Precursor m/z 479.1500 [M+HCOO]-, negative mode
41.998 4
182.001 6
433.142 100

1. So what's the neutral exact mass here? 434.1521
2. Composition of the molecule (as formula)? C21H24ClFN4O3
3. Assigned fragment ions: 182.001 C8H5ClNO2-; 41.998 CNO-
4. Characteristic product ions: 41.998 = cyanate
5. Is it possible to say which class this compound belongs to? Benzenoids > Benzene and substituted derivatives > N-phenylureas
6. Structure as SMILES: CC1CN(Cc2ccc(F)cc2)CCN1C(=O)COc1ccc(Cl)cc1NC(N)=O
7. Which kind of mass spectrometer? Orbitrap ID-X
8. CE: NCE 15%
